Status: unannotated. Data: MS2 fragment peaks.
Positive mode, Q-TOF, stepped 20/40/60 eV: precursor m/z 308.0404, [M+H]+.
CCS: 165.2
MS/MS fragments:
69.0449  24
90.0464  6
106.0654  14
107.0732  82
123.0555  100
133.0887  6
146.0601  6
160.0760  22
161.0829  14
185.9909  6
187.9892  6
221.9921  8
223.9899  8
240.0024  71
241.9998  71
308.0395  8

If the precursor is [M+H]+, then M = 308.0404 - 1.0073 = 307.0331 Da.
The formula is C13H14BrN3O (+3.6 ppm, RDBE 8).
Breaking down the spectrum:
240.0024 C10H11BrNO+, loss of C3H4N2
161.0829 C10H11NO+, loss of C3H4BrN2
160.0760 C10H10NO+, loss of C3H5BrN2
123.0555 C6H7N2O+, loss of C7H8BrN
107.0732 C7H9N+, loss of C6H6BrN2O
106.0654 C7H8N+, loss of C6H7BrN2O
69.0449 C3H5N2+, loss of C10H10BrNO
Likely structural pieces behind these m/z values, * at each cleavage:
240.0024 *CCC(=O)Nc1ccc(Br)c(C)c1
161.0829 *CCC(=O)Nc1ccc(*)c(C)c1
160.0760 *CCC(=O)Nc1ccc(*)c(C)c1
123.0555 *C(=O)CCn1cccn1
The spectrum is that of N-(4-bromo-3-methylphenyl)-3-(1H-pyrazol-1-yl)propanamide, C13H14BrN3O, SMILES Cc1cc(NC(=O)CCn2cccn2)ccc1Br.
